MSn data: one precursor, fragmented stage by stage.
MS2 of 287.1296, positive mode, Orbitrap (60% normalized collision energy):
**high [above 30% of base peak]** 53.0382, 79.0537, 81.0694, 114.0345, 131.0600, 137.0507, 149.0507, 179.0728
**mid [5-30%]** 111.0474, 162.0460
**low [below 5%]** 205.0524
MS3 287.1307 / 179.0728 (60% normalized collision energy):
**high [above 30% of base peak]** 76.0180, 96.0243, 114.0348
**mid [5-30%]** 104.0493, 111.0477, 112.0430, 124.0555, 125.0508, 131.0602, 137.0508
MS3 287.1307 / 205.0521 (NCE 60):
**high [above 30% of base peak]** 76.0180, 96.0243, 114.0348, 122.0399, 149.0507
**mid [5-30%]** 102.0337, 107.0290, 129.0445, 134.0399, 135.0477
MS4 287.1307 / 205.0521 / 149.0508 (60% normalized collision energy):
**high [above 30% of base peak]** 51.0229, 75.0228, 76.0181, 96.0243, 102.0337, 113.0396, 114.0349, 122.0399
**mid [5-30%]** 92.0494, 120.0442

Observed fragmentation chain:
C15H16FN4O+, minus C7H8O gives C8H8FN4+
C15H16FN4O+, minus C6H10 gives C9H6FN4O+, minus CN2O gives C8H6FN2+
1. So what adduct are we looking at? [M+H]+
2. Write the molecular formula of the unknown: C15H15FN4O
3. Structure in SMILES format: O=C(Nc1ccn(-c2ncccc2F)n1)C1CC12CCC2
